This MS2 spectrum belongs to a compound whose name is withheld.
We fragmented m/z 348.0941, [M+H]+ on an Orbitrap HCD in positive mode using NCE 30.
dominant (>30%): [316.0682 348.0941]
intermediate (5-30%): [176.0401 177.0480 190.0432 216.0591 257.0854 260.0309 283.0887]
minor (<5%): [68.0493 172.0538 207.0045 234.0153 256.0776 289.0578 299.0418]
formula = C15H17N5OS2
name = 2-{4-[3-(methoxymethyl)-1,2,4-thiadiazol-5-yl]piperazin-1-yl}-1,3-benzothiazole
smiles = C(OC)c1nsc(N2CCN(c3nc4ccccc4s3)CC2)n1
